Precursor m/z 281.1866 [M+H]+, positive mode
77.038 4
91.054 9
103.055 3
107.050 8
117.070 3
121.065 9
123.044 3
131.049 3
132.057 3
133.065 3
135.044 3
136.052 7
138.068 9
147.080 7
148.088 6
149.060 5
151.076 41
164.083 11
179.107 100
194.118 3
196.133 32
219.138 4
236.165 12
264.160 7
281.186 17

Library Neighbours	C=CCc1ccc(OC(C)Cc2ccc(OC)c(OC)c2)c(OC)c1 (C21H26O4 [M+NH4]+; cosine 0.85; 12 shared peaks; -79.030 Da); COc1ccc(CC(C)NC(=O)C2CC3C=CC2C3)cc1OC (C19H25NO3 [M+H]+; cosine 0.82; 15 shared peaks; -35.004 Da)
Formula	C15H24N2O3
Fragments	236.165 C14H22NO2+; 196.133 C11H18NO2+; 179.107 C11H15O2+; 164.083 C10H12O2+; 151.076 C9H11O2+; 138.068 C8H10O2+; 121.065 C8H9O+; 91.054 C7H7+
Neutral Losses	CH3NO (formamide (or NH3 + CO)) to 236.165
Name	2-amino-N-[1-(3,4-dimethoxyphenyl)propan-2-yl]-2-methylpropanamide
Smiles	c1cc(CC(C)NC(=O)C(C)(C)N)cc(OC)c1OC
Instrument	Bruker timsTOF Pro 2
Collision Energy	stepped 20/40/60 eV
Ccs	164.2
